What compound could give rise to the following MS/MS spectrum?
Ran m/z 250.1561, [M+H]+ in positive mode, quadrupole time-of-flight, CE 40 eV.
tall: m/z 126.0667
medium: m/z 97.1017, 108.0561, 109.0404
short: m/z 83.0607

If [M+H]+ is correct, the neutral compound is 250.1561 - 1.0073 = 249.1488 Da.
My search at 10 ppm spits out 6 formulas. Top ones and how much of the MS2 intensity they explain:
C10H20FN3O3 -0.2 ppm, 16%
C11H24NO3P -2.2 ppm, 97%
C12H24ClNO2 -2.9 ppm, 22%
C13H19N3O2 +4.4 ppm, 100%
C8H20ClN7 +7.8 ppm, 16%
Only C13H19N3O2 explains m/z 83.0607, assigning it to C4H7N2+; C11H24NO3P does not.
Most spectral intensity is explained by C13H19N3O2; it sits at +4.4 ppm with RDBE 6.
Interpretation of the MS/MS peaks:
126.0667 C5H8N3O+, loss of C8H12O
109.0404 C5H5N2O+, loss of C8H15NO
108.0561 C5H6N3+, loss of C8H14O2
97.1017 C7H13+, loss of C6H7N3O2
83.0607 C4H7N2+, loss of C9H13NO2
Record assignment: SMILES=Cc1cc(NC(=O)CC2CCCCC2)nc(=O)[nH]1; formula=C13H19N3O2
